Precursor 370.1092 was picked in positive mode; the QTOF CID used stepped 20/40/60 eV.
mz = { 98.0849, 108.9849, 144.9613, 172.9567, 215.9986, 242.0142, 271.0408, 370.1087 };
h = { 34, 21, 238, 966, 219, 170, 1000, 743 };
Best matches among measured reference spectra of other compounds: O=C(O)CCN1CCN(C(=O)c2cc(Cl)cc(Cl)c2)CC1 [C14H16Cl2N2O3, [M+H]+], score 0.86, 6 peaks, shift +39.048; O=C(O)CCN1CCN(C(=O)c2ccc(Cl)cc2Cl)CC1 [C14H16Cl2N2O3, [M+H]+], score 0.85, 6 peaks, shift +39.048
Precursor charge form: [M+H]+
Provide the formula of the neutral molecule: C17H21Cl2N3O2
In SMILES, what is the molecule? O=C(CN1CCN(C(=O)c2cc(Cl)cc(Cl)c2)CC1)N1CCCC1
